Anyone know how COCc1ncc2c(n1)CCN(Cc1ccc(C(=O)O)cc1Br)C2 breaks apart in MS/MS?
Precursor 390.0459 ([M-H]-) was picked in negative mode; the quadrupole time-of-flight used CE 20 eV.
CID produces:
small peaks (below 5%): [149.071	266.131]
mid-size peaks (5-30%): [78.920	168.965	176.082]
big peaks (above 30% of base peak): [390.046	346.056]
